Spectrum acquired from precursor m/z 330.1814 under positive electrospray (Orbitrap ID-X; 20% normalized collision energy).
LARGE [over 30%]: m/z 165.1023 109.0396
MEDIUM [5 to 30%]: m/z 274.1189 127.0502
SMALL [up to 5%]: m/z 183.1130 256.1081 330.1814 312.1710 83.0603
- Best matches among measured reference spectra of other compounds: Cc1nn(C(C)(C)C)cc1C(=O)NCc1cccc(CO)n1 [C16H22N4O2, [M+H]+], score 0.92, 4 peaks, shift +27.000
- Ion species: [M+H]+
- Neutral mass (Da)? 329.1739
- Molecular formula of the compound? C18H23N3O3
- Compound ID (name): 3-[(1-tert-butyl-5-methyl-1H-pyrazol-4-yl)formamido]-2-phenylpropanoic acid
- Report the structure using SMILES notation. c1(C)c(C(=O)NCC(C(=O)O)c2ccccc2)cnn1C(C)(C)C
